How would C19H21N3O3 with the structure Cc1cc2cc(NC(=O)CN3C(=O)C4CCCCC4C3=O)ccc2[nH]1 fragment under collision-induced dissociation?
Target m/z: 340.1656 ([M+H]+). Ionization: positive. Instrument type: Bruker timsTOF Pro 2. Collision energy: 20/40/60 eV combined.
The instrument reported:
* 166.0871	100 C9H12NO2+
* 340.1675	41 C19H22N3O3+
* 147.0923	39 C9H11N2+
* 81.0703	30 C6H9+
* 95.0495	22 C6H7O+
* 194.0810	16 C10H12NO3+
* 322.1542	14 C19H20N3O2+
* 110.0969	13 C7H12N+
* 95.0857	13 C7H11+
* 109.0652	12 C7H9O+
* 93.0706	8 C7H9+
* 146.0839	7 C9H10N2+
* 132.0688	6 C8H8N2+
* 105.0695	4 C8H9+
* 138.0932	4 C8H12NO+
* 194.0860	4
* 67.0540	3 C5H7+
* 79.0533	3 C6H7+
* 323.1635	3
* 130.0652	3 C9H8N+
Collision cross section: 182.9
